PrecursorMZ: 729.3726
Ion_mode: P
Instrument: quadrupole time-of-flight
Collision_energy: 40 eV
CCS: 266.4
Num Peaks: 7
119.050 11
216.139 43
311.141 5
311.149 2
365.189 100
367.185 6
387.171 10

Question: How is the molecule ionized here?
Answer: [2M+H]+
Question: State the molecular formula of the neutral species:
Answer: C19H28N2O3S
Question: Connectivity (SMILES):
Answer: Cc1cccc(C(=O)N2CCCC(N(C3CCC3)S(C)(=O)=O)CC2)c1
Question: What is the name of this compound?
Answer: N-cyclobutyl-N-[1-(3-methylbenzoyl)azepan-4-yl]methanesulfonamide
